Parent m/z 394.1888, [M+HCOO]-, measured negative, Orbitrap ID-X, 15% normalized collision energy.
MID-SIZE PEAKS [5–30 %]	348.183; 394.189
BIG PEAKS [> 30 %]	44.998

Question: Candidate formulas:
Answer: C20H23N5O (+1.0 ppm), C17H24FN5O2 (-2.3 ppm), C18H28N3O2P (-3.8 ppm); 16 CHNOPSFCl formulas within 5 ppm
Question: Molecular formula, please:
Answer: C20H23N5O
Question: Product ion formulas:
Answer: 348.183 C20H22N5O-
Question: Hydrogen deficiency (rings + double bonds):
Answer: 12
Question: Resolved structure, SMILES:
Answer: C(=O)(NCCCc1ccccc1)NCc1cc(-c2cccnc2)nn1C
